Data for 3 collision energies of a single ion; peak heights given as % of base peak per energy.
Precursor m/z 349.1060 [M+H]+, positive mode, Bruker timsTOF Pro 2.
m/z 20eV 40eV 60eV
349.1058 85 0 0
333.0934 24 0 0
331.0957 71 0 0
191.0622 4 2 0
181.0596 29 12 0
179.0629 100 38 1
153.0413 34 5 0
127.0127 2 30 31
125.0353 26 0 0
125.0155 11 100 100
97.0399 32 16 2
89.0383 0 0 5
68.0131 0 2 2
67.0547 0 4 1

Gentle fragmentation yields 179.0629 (C11H12Cl+) as the main ion, while stronger fragmentation makes 125.0155 (C7H6Cl+) the main ion.
Predicted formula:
C16H17ClN4O3
What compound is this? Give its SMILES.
C(=O)(O)c1cn(CC(=O)NC2(c3cccc(Cl)c3)CCCC2)nn1
